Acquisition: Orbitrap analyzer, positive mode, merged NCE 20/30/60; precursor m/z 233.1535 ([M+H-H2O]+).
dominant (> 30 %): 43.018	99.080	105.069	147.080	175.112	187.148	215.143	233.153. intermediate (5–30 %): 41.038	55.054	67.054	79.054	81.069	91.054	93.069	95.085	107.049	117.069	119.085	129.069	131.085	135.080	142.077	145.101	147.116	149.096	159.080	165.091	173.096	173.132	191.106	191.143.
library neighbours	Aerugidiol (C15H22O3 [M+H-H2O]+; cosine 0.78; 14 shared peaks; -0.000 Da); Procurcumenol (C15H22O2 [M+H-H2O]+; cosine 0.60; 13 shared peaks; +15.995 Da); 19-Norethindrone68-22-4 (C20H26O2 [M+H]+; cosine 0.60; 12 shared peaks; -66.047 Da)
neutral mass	250.1569
formula	C15H22O3
fragments	215.143 C15H19O+, 175.112 C12H15O+, 147.080 C10H11O+, 99.080 C6H11O+, 43.018 C2H3O+
rdbe	5
class	Lipids and lipid-like molecules / Prenol lipids
name	Procurcumadiol
smiles	CC1=CC(=O)C(=C(C)C)CC2(O)C1CCC2(C)O
